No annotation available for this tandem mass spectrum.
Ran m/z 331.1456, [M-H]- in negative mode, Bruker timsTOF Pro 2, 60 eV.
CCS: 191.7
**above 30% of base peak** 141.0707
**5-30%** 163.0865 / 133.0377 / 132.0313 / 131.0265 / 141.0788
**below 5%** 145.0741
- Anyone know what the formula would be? C21H20N2O2
- Any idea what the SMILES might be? CN(C)C(=O)c1ccc(NC(=O)Cc2cccc3ccccc23)cc1
- Known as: N,N-dimethyl-4-[2-(naphthalen-1-yl)acetamido]benzamide
